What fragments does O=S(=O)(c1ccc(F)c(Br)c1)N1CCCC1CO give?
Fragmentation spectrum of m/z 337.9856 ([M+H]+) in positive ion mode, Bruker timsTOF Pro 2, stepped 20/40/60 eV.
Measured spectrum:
>30%: 85.065 94.021 172.940 236.902 319.975
5-30%: 70.065 83.073 84.081 200.946 265.929 337.986
CCS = 159.8
